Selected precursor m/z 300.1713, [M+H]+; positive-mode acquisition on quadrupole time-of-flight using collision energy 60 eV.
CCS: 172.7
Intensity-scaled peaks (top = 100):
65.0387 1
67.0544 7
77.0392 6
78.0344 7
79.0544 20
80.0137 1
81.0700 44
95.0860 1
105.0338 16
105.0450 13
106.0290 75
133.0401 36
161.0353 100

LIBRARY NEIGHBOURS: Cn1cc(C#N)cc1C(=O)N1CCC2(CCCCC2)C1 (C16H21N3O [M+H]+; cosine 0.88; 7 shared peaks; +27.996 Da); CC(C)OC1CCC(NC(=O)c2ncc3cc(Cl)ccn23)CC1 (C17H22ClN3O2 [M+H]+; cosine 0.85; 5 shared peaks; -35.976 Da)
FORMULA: C17H21N3O2
PRECURSOR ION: C17H22N3O2+
FRAGMENTS: 161.0353 C8H5N2O2+, 133.0401 C7H5N2O+, 105.0450 C6H5N2+, 105.0338 C7H5O+, 81.0700 C6H9+, 79.0544 C6H7+, 77.0392 C6H5+, 67.0544 C5H7+
SMILES: O=C(NC1C2CCCC1CCC2)c1n[nH]c2ccc(O)cc12
